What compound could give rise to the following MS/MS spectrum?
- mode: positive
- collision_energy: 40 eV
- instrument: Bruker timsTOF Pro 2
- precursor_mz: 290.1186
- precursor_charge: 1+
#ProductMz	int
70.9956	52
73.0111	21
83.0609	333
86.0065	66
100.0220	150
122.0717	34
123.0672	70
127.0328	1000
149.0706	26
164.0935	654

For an [M+H]+ ion, the uncharged species has mass 290.1186 - 1.0073 = 289.1113 Da.
Filtering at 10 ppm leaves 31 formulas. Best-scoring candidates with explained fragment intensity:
C12H15N7S +1.2 ppm, 100%
C9H16FN7OS -2.7 ppm, 100%
C11H20ClN5S -5.1 ppm, 100%
C11H19N3O4S +5.9 ppm, 100%
Coverage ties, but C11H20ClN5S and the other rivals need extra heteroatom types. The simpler C12H15N7S is right (+1.2 ppm; RDBE 9).
Product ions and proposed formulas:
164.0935 C7H10N5+, loss of C5H6N2S
127.0328 C5H7N2S+, loss of C7H9N5
100.0220 C4H6NS+, loss of C8H10N6
86.0065 C3H4NS+, loss of C9H12N6
Structure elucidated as CCc1cc(NCc2csc(NC)n2)n2ncnc2n1; its formula is C12H15N7S.
